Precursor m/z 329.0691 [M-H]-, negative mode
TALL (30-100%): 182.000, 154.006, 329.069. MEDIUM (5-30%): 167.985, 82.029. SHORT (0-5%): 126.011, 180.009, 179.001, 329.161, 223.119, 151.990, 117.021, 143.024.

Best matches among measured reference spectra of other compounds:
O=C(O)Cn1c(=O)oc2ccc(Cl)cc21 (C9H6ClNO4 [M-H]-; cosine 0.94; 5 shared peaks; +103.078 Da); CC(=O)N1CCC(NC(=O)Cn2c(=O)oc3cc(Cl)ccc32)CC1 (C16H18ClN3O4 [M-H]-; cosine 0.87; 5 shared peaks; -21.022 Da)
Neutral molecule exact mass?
330.0771
Candidate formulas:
C14H19Cl2F3O (-0.4 ppm), C17H15ClN2O3 (-2.3 ppm), C10H12ClFN8O2 (+2.4 ppm), C9H15N8O2PS (-3.8 ppm); 43 CHNOPSFCl formulas within 5 ppm
Anyone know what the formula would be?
C17H15ClN2O3
Give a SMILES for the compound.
CC(NC(=O)Cn1c(=O)oc2ccc(Cl)cc21)c1ccccc1
MS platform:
Orbitrap ID-X
Collision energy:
merged NCE 20/30/60
